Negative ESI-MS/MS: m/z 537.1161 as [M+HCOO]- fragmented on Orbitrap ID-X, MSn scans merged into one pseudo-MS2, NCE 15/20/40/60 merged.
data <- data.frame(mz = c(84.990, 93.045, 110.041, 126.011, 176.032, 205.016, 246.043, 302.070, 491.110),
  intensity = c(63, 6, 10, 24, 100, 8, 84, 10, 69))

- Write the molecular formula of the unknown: C23H20ClF3N4O3
- Determine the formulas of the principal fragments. 491.110 C23H19ClF3N4O3-; 302.070 C15H13ClN3O2-; 246.043 C12H9ClN3O-; 84.990 CF3O-
- Compound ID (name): 1-[1-(3-chlorophenyl)-6-oxo-1,6-dihydropyridazin-3-yl]-N-[4-(trifluoromethoxy)phenyl]piperidine-3-carboxamide
- SMILES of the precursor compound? O=C(Nc1ccc(OC(F)(F)F)cc1)C1CCCN(c2ccc(=O)n(-c3cccc(Cl)c3)n2)C1
